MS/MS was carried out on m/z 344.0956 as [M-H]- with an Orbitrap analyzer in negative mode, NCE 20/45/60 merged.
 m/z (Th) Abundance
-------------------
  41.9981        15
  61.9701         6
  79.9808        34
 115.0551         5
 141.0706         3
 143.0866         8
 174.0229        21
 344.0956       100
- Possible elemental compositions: C18H19NO4S (-1.7 ppm), C12H22Cl2FN3O3 (+1.9 ppm), C12H18F3NO7 (-1.9 ppm), C12H25Cl2N3O2S (-4.6 ppm), C18H16FNO5 (+4.7 ppm); 39 CHNOPSFCl formulas within 5 ppm
- Elemental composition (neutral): C18H19NO4S
- Identify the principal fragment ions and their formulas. 174.0229 C6H8NO3S-; 143.0866 C11H11-; 141.0706 C11H9-; 115.0551 C9H7-; 79.9808 H2NO2S-; 61.9701 NOS-; 41.9981 CNO-
- Indicative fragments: 41.9981 = cyanate
- Translate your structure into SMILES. C1Cc2ccccc2C12CC2C(=O)NS(=O)(=O)c1cc(C)oc1C
